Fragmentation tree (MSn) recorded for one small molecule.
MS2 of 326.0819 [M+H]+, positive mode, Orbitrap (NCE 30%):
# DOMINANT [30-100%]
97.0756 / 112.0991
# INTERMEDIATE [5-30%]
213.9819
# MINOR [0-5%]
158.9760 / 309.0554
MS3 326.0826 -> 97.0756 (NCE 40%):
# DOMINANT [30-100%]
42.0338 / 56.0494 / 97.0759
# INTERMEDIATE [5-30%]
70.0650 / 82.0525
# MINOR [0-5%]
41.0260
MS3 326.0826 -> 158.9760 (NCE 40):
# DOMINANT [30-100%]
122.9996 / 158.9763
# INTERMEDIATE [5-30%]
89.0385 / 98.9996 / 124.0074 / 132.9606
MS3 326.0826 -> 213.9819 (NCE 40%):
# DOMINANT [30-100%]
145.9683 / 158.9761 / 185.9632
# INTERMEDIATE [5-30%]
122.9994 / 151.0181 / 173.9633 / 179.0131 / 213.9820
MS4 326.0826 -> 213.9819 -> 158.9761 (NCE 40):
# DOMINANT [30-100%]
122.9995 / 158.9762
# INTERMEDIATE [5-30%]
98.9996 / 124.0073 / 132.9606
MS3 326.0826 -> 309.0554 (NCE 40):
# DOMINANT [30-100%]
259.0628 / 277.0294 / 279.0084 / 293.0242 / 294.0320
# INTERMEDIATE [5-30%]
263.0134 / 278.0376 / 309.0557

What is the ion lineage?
C15H18Cl2N3O+ -(C10H9Cl2NO)-> C5H9N2+
C15H18Cl2N3O+ -(C8H13N3O)-> C7H5Cl2+
C15H18Cl2N3O+ -(C6H12N2)-> C9H6Cl2NO+ -(C2HNO)-> C7H5Cl2+
C15H18Cl2N3O+ -(H3N)-> C15H15Cl2N2O+
formula	C15H17Cl2N3O
smiles	COc1c(C(C#N)N2N=C(C)CC2(C)C)ccc(Cl)c1Cl
